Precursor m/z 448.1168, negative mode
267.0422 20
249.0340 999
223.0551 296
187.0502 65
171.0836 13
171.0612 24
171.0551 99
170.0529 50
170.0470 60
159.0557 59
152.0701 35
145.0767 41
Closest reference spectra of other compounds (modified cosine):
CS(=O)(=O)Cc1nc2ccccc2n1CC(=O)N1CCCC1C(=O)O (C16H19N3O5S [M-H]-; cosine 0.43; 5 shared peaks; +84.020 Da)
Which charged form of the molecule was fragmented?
[M+HCOO]-
Formula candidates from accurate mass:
C12H18FN9O4S (-0.1 ppm), C15H25F3NO4PS (-2.0 ppm), C19H21N3O5S (-4.0 ppm), C18H26ClNO5S (-8.5 ppm); 159 CHNOPSFCl formulas within 10 ppm
So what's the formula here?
C19H21N3O5S
Unsaturation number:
11
Please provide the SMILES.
CS(=O)(=O)Cc1nc2ccccc2n1CC(=O)N1CCOCC1c1ccco1
Which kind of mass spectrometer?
Bruker timsTOF Pro 2
Energy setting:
40 eV
